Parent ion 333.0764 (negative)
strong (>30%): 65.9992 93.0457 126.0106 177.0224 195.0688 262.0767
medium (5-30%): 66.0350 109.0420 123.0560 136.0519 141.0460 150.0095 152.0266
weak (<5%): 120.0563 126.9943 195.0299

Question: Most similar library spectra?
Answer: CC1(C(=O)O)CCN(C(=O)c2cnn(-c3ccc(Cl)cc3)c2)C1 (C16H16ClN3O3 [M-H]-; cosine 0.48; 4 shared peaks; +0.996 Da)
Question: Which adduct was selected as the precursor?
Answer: [M-H]-
Question: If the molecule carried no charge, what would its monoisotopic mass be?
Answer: 334.0833
Question: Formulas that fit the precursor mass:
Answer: C15H15ClN4O3 (+1.2 ppm), C10H16Cl2N8O (+3.8 ppm), C13H12ClFN8 (-6.2 ppm), C10H21ClFN2O5P (-7.1 ppm), C14H16F2O7 (-8.2 ppm); 100 CHNOPSFCl formulas within 10 ppm
Question: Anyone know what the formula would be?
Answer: C15H15ClN4O3
Question: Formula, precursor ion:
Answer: C15H14ClN4O3-
Question: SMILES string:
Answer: O=C(O)c1cc(C(=O)N2CCN(c3cccc(Cl)c3)CC2)n[nH]1
Question: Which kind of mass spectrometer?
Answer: Bruker timsTOF Pro 2
Question: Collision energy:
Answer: 40 eV
Question: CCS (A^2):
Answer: 182.2
